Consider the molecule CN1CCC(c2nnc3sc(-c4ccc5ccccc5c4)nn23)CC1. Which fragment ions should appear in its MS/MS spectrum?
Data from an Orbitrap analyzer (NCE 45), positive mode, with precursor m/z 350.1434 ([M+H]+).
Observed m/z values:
# > 30 %
350.143 [C19H20N5S+] 96.081 [C6H10N+]
# 5–30 %
319.101 [C18H15N4S+] 169.079 167.060 125.107 123.092 110.096
# ≤ 5 %
348.127 280.091 171.026 154.043 126.037 94.065 82.065 [C5H8N+] 70.065 [C4H8N+]
